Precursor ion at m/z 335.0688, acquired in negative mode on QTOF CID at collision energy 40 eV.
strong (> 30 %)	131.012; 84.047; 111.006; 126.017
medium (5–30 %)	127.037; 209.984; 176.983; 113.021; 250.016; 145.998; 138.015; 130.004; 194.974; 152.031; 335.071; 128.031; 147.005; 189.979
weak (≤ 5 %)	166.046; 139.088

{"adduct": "[M-H]-", "neutral_mass": "336.0755", "candidate_formulas": "C15H19ClF2O2S (-0.5 ppm), C13H15F3N2O3S (+1.6 ppm), C14H22FO2PS2 (-6.6 ppm), C9H11F3N8OS (+9.6 ppm), C16H12N6OS (-9.7 ppm); 105 CHNOPSFCl formulas within 10 ppm", "formula": "C13H15F3N2O3S", "groups": "lactam, sulfonamide, benzene ring, aryl fluoride", "smiles": "c1(F)cc(F)c(S(=O)(=O)NC(C)CN2CCCC2=O)cc1F"}
